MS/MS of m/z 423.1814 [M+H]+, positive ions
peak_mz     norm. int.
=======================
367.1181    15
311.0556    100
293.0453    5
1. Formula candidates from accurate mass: C22H27FO7 (+0.1 ppm), C18H31F5OS2 (+1.1 ppm), C21H25F3N4S (-2.6 ppm), C25H26O6 (+2.8 ppm), C12H27N10O3PS (+3.6 ppm); 84 CHNOPSFCl formulas within 5 ppm
2. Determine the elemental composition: C25H26O6
3. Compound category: Isoflavonoids / Isoflavans
4. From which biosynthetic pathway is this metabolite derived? Shikimates and Phenylpropanoids / Isoflavonoids
5. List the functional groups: phenol; benzene ring; prenyl
6. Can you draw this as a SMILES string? Oc1c(CC=C(C)C)c(O)c2c(=O)c(-c3ccc(O)cc3O)coc2c1CC=C(C)C
7. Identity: 8-prenylluteone
8. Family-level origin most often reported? Fabaceae
9. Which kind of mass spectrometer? Orbitrap ID-X
10. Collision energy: NCE 30%
